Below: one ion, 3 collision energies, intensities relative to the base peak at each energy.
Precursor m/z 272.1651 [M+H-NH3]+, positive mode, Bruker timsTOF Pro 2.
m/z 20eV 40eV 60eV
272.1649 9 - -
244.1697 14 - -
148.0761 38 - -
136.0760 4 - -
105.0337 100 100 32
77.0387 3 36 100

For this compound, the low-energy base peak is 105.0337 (C7H5O+) and the high-energy base peak is 77.0387 (C6H5+).
Fragments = 244.1697 C16H22NO+; 148.0761 C9H10NO+; 105.0337 C7H5O+; 77.0387 C6H5+
Formula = C17H24N2O2
Smiles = NC(=O)CN(CCC1CCCCC1)C(=O)c1ccccc1
